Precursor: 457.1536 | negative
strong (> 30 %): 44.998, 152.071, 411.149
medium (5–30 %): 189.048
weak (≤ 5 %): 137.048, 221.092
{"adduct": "[M+HCOO]-", "candidate_formulas": "C13H22F6N4O4 (+2.1 ppm), C15H28F4O6S (+2.7 ppm), C9H21F5N10OS (+3.2 ppm), C21H24N4O3S (-3.7 ppm); 80 CHNOPSFCl formulas within 5 ppm", "formula": "C21H24N4O3S", "fragments": "411.149 C21H23N4O3S-, 221.092 C11H13N2O3-, 189.048 C10H9N2S-, 152.071 C8H10NO2-", "groups": "methoxy; urea; benzene ring; thiophene; pyrazole", "smiles": "COc1cccc(NC(=O)NCCn2nc(-c3ccsc3)cc2C2CC2)c1OC", "instrument": "Orbitrap ID-X", "collision_energy": "15% (normalized)"}
